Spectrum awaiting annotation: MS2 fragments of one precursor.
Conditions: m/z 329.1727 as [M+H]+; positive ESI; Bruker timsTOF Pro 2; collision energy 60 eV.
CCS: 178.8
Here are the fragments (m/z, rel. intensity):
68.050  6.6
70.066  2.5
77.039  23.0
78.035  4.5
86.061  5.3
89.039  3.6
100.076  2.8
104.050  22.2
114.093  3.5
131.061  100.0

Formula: C16H20N6O2
Smiles: CN1CCOC2CN(C(=O)Cc3ccc(-n4cnnn4)cc3)CC21
